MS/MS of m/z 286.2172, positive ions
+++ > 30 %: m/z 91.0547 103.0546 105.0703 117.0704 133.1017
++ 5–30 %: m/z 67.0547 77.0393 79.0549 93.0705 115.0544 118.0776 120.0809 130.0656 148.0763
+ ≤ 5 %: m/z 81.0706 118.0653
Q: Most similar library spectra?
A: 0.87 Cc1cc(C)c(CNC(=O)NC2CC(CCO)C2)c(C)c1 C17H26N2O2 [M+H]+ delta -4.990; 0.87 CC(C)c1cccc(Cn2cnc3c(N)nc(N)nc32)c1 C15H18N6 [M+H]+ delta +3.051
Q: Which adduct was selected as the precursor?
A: [M+H-H2O]+
Q: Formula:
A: C19H29NO2
Q: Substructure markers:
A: 91.0547 = benzyl/tropylium; 77.0393 = phenyl
Q: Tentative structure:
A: CC(C)c1cccc(CC(=O)NCC2(O)CCCC2(C)C)c1
Q: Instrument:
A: Bruker timsTOF Pro 2
Q: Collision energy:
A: 60 eV
Q: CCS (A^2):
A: 178.8
